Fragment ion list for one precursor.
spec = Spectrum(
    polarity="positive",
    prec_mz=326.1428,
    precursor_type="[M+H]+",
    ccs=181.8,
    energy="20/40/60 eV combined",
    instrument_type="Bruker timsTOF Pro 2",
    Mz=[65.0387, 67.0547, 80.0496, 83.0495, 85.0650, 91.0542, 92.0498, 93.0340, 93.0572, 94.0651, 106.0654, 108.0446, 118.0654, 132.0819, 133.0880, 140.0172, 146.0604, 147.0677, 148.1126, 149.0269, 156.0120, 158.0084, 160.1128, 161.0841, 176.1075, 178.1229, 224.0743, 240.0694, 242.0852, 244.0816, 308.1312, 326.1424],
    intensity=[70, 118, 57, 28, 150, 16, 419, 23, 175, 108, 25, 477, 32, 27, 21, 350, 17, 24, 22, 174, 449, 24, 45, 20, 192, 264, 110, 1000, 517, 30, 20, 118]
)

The [M+H]+ assignment implies a neutral mass of 326.1428 - 1.0073 = 325.1355 Da.
38 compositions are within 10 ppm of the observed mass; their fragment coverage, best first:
C16H23NO4S +2.3 ppm, 99%
C10H24N5O3PS +5.5 ppm, 94%
C9H20FN7O3S +7.0 ppm, 94%
Selected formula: C16H23NO4S (error +2.3 ppm, RDBE 6).
Working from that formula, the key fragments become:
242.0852 C11H16NO3S+, loss of C5H8O
240.0694 C11H14NO3S+, loss of C5H10O
178.1229 C11H16NO+, loss of C5H8O3S
176.1075 C11H14NO+, loss of C5H10O3S
156.0120 C6H6NO2S+, loss of C10H18O2
149.0269 C5H9O3S+, loss of C11H15NO
140.0172 C6H6NOS+, loss of C10H18O3
93.0572 C6H7N+, loss of C10H17O4S
92.0498 C6H6N+, loss of C10H18O4S
Annotation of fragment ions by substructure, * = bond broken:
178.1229 *c1ccc(NC(=O)C(C)CC)cc1
176.1075 *c1ccc(NC(=O)C(C)CC)cc1
156.0120 *Nc1ccc(S(*)(=O)=O)cc1
149.0269 *S(=O)(=O)CC1CCCO1
Hence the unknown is CCC(C)C(=O)Nc1ccc(S(=O)(=O)CC2CCCO2)cc1, corresponding to C16H23NO4S.
